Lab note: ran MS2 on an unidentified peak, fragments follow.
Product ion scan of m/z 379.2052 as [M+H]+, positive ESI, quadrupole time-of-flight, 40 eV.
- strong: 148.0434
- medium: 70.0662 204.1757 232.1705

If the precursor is [M+H]+, then M = 379.2052 - 1.0073 = 378.1979 Da.
Elemental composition C20H30N2O3S (+0.6 ppm, RDBE 7), picked from 60 formulas within 10 ppm.
Product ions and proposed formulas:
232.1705 C15H22NO+, loss of C5H9NO2S
204.1757 C14H22N+, loss of C6H9NO3S
148.0434 C5H10NO2S+, loss of C15H21NO
70.0662 C4H8N+, loss of C16H23NO3S; pyrrolinium (proline/pyrrolidine immonium)
It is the C20H30N2O3S compound drawn as Cc1ccc(CCC2CCN(C(=O)C3CCCN3S(C)(=O)=O)CC2)cc1.
